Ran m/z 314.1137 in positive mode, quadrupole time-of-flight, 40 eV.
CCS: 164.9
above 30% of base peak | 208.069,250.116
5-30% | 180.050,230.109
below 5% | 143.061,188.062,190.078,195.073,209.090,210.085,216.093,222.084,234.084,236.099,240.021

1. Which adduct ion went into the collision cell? [M+H]+
2. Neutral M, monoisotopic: 313.1060
3. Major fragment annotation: 250.116 C13H14F2N3+; 236.099 C12H12F2N3+; 234.084 C12H10F2N3+; 230.109 C13H13FN3+; 210.085 C10H10F2N3+; 208.069 C10H8F2N3+
4. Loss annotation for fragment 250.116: CH4OS
5. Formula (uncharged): C14H17F2N3OS
6. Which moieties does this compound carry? aniline nitrogen, benzene ring, pyrimidine
7. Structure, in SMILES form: CC(CS(C)=O)N(C)c1nc(C(F)F)nc2ccccc12
